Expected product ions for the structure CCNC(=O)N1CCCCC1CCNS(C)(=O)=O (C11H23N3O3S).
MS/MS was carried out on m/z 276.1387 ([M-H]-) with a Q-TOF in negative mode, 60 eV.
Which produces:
strong (>30%): 63.9627 [O2S-] 78.9731 [HNO2S-] 78.9859 [CH3O2S-] 93.9980 [CH4NO2S-]
medium (5-30%): 64.9716 [HO2S-] 77.9655 [NO2S-] 91.9808 [CH2NO2S-] 172.0676 [C7H12N2OS-] 205.1049
Ion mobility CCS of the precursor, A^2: 164.5
